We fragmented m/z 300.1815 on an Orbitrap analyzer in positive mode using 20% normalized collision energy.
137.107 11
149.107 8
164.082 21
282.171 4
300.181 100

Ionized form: [M+H]+. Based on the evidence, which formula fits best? C16H21N5O. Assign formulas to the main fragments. 282.171 C16H20N5+, 164.082 C8H10N3O+, 149.107 C9H13N2+, 137.107 C8H13N2+. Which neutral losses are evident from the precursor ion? H2O (water) to 282.171. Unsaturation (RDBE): 9. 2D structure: Cc1nc2n(n1)CC(C(=O)Nc1ccccc1N(C)C)CC2.
